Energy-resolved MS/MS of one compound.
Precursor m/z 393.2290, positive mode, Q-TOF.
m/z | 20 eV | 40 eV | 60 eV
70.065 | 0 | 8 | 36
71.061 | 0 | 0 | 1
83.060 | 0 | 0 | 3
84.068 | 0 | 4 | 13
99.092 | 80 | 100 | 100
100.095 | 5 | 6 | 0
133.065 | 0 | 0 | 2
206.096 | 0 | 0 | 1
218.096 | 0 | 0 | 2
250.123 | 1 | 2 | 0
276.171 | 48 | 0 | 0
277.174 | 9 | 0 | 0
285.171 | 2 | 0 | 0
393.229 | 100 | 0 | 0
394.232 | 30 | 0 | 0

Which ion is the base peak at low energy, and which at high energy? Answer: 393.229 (C23H29N4O2+) and 99.092 (C5H11N2+), respectively.
- Ion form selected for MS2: [M+H]+
- Main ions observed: 276.171 C15H22N3O2+, 99.092 C5H11N2+, 84.068 C4H8N2+, 70.065 C4H8N+
- Elemental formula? C23H28N4O2
- Report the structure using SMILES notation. c1ccc2[nH]cc(C(CNC(=O)C3CNCCN3C)c3ccc(OC)cc3)c2c1
